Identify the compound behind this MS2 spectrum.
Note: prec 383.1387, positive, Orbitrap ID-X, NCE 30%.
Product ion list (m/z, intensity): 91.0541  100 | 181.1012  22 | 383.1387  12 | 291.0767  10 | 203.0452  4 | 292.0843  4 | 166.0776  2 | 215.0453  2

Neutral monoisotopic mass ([M+H]+): 383.1387 - 1.0073 = 382.1314 Da
A 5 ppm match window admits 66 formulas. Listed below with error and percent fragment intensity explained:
C14H16F2N8O3 +0.2 ppm, 100%
C22H20F2N2S -0.3 ppm, 100%
C11H21Cl2FN10 +0.7 ppm, 100%
C24H18N2O3 -0.8 ppm, 100%
Result: C24H18N2O3 (-0.8 ppm, RDBE 17). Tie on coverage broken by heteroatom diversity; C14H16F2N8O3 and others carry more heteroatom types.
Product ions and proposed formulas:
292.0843 C17H12N2O3+, loss of C7H7
291.0767 C17H11N2O3+, loss of toluene (C7H8)
203.0452 C10H7N2O3+, loss of C14H12
91.0541 C7H7+, loss of C17H12N2O3; benzyl/tropylium
Confirmed: N#Cc1c[nH]c2cc(OCc3ccccc3)c(OCc3ccccc3)cc2c1=O (C24H18N2O3).
